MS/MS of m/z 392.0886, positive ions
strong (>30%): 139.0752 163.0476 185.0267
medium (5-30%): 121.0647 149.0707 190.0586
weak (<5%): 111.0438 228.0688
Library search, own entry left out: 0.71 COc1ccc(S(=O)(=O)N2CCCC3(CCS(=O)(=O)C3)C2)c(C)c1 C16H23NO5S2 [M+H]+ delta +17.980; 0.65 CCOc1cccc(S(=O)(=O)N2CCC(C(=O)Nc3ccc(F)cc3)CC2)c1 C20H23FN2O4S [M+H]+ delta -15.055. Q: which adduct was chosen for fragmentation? [M+H]+. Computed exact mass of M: 391.0814. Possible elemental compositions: C15H16F3N3O4S (-0.1 ppm), C10H22N3O9PS (-0.3 ppm), C13H10F5N7O2 (-0.7 ppm), C13H23Cl2NO8 (+3.2 ppm), C12H24Cl2N3O5P (-4.4 ppm); 92 CHNOPSFCl formulas within 5 ppm. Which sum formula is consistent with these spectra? C15H16F3N3O4S. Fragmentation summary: 228.0688 C10H14NO3S+, 190.0586 C7H7F3N3+, 185.0267 C8H9O3S+, 163.0476 C6H6F3N2+, 121.0647 C8H9O+. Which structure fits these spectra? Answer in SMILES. CCOc1cccc(S(=O)(=O)NC(=O)C(C)n2ccc(C(F)(F)F)n2)c1. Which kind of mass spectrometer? Orbitrap ID-X. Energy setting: NCE 20%.
